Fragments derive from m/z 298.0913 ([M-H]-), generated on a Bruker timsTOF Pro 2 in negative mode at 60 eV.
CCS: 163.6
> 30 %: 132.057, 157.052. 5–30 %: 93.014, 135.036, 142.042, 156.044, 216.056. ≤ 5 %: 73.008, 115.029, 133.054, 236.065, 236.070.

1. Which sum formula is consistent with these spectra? C15H11F2N5
2. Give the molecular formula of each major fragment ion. 157.052 C8H5N4-; 156.044 C8H4N4-; 93.014 C6H2F-
3. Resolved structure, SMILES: NC1=Nc2nc3ccccc3n2C(c2ccc(F)cc2F)N1
